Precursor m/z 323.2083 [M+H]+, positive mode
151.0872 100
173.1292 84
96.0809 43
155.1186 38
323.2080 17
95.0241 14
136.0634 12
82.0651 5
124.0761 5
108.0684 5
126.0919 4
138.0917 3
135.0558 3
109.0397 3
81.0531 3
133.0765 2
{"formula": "C16H26N4O3", "smiles": "CNC(=O)CC1(O)CCCN(C(=O)c2c[nH]nc2C(C)(C)C)C1", "instrument": "Bruker timsTOF Pro 2", "collision_energy": "stepped 20/40/60 eV", "ccs": "175.8"}
